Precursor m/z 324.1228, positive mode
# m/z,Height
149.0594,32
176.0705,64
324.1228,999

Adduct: [M+H]+
Formula: C19H17NO4
Fragments: 176.0705 C10H10NO2+; 149.0594 C9H9O2+
Class: Alkaloids and derivatives / Protoberberine alkaloids and derivatives
Smiles: C1Oc2cc3c(cc2O1)C1Cc2ccc4c(c2CN1CC3)OCO4
Name: (S)-Stylopine
Instrument: Orbitrap ID-X
Collision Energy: NCE 20%
